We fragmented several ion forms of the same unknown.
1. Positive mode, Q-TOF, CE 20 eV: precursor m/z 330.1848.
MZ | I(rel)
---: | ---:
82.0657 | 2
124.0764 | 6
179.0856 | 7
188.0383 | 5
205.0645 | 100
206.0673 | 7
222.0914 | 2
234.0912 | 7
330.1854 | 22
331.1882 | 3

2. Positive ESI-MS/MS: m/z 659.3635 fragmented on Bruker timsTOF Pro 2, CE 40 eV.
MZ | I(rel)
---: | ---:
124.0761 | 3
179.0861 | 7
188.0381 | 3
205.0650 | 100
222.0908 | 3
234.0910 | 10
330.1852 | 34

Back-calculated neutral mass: 329.1775 from 330.1848 as [M+H]+; 329.1781 from 659.3635 as [2M+H]+.
Question: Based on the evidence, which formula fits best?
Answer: C15H27N3O3S
Question: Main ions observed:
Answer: from the [2M+H]+ precursor, 234.0910 C8H16N3O3S+, 222.0908 C7H16N3O3S+
Question: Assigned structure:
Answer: NS(=O)(=O)CC1CCN(C(=O)NCC2(C3CC3)CCC2)CC1
